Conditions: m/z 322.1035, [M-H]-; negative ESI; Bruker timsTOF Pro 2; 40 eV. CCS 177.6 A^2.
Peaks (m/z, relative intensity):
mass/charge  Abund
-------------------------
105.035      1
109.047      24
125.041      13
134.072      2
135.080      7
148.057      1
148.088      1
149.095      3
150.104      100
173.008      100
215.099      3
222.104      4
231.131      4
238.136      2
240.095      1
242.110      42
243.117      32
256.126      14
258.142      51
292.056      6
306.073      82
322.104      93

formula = C15H18FN3O2S
smiles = Cc1cc(F)cc(S(=O)(=O)Nc2cnc(C(C)(C)C)nc2)c1
